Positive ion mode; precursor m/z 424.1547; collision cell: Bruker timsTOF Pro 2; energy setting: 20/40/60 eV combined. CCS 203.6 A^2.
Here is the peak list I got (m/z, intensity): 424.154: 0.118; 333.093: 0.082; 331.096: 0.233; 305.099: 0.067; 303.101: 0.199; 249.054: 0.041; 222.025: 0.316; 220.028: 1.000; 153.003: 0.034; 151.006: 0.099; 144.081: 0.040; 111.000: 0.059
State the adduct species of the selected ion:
[M+H]+
Key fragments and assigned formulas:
331.096 C16H16ClN4O2+; 303.101 C15H16ClN4O+; 220.028 C10H7ClN3O+
Formula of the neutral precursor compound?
C22H22ClN5O2
In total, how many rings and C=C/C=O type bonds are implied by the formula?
14
Compound:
1-[2-(3-chlorophenyl)-5-methyl-2H-1,2,3-triazole-4-carbonyl]-N-phenylpiperidine-4-carboxamide
Q: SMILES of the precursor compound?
Cc1nn(-c2cccc(Cl)c2)nc1C(=O)N1CCC(C(=O)Nc2ccccc2)CC1
